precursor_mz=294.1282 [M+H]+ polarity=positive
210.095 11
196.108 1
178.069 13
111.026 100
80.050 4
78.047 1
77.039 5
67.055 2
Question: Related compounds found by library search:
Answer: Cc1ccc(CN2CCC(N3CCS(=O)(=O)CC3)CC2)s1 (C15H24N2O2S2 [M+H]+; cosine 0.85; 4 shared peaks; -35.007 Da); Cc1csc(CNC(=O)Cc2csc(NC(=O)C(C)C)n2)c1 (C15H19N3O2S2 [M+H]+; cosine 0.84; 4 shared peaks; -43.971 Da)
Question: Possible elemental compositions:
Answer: C8H18F3N3O5 (+3.6 ppm), C14H19N3O2S (+3.8 ppm), C13H21ClFNO3 (+5.2 ppm); 29 CHNOPSFCl formulas within 10 ppm
Question: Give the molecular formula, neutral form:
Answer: C14H19N3O2S
Question: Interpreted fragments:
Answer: 210.095 C11H16NOS+; 178.069 C10H12NS+; 111.026 C6H7S+; 80.050 C5H6N+
Question: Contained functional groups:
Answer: methoxy, tertiary amine, pyrrolidine, thiophene
Question: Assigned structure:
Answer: COC1CC(c2nc(C)no2)N(CCc2cccs2)C1
Question: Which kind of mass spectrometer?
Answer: Bruker timsTOF Pro 2
Question: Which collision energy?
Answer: 40 eV
Question: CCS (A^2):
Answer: 162.1
